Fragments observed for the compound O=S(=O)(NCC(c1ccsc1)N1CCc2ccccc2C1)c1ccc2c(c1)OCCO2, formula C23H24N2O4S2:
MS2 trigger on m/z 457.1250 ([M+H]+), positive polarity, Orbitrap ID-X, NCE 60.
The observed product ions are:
199.0059[177] <C8H7O4S+>
183.0111[85] <C8H7O3S+>
163.0501[999]
153.0545[303]
151.0389[194]
135.0442[29] <C8H7O2+>
134.0964[288] <C9H12N+>
132.0807[24] <C9H10N+>
125.0293[549] <C6H7NS+>
124.0214[70] <C6H6NS+>
117.0698[22] <C9H9+>
107.0127[183] <C6H3O2+>
105.0698[30] <C8H9+>
97.0105[25] <C5H5S+>
80.0494[89]
